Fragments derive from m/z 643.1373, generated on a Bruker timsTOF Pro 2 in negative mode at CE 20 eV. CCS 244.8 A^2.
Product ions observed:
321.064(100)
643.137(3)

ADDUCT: [2M-H]-
FORMULA: C15H15ClN2O4
FRAGMENTS: 321.064 C15H14ClN2O4-
RDBE: 9
